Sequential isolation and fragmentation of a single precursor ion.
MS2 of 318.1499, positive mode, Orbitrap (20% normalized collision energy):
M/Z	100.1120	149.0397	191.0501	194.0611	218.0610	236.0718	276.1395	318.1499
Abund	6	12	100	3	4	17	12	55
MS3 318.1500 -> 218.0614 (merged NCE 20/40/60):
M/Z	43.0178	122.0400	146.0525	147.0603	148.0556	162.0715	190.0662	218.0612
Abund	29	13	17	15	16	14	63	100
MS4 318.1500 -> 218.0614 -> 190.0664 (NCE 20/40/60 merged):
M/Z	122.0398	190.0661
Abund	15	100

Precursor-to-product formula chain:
C18H21FNO3+ -(C6H12O)-> C12H9FNO2+ -(CO)-> C11H9FNO+
Question: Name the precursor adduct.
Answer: [M+H]+
Question: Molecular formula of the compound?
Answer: C18H20FNO3
Question: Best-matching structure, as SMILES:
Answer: CC(=O)C1=C(O)C(=O)N(C2CCCCC2)C1c1ccc(F)cc1
